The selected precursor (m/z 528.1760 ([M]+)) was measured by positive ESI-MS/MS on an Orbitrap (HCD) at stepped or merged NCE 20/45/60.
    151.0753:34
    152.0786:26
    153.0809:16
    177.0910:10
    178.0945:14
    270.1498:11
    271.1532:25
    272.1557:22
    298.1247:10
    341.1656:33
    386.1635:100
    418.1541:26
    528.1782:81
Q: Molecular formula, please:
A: C29H26N3O7+
Q: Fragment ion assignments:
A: 341.1656 C23H21N2O+, 298.1247 C21H16NO+
Q: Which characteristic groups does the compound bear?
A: carboxylic acid, imide, aniline nitrogen, benzene ring
Q: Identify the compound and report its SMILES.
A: CN(C)c1ccc2c(-c3ccc(C(=O)ON4C(=O)CCC4=O)cc3C(=O)O)c3ccc(=[N+](C)C)cc-3oc2c1
